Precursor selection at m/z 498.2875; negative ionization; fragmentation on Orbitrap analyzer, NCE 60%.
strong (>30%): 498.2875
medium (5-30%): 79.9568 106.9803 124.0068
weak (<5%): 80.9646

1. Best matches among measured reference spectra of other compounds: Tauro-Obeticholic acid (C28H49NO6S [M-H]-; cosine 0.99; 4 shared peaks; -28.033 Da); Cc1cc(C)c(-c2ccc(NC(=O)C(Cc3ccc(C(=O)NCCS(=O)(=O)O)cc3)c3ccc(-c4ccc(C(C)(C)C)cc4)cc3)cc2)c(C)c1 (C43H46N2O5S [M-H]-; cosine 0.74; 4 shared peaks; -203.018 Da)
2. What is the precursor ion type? [M-H]-
3. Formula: C26H45NO6S
4. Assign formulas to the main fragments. 124.0068 C2H6NO3S-; 106.9803 C2H3O3S-; 79.9568 O3S-
5. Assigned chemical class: Steroids and steroid derivatives / Bile acids, alcohols and derivatives
6. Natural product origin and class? Terpenoids; Steroids; Cholane steroids
7. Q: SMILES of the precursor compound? CC(CCC(=O)NCCS(=O)(=O)O)C1CCC2C3C(O)CC4CC(O)CCC4(C)C3CCC12C
